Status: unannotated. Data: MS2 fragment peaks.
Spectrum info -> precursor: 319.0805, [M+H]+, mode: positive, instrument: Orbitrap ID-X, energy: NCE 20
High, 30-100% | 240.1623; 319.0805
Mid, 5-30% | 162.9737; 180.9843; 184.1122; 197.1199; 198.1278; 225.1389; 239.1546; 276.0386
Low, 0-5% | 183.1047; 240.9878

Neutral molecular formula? C16H19BrN2. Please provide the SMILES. CCN1CCn2c3c(c4cc(Br)ccc42)CCCC31. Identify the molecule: Antidepressant agent 1.
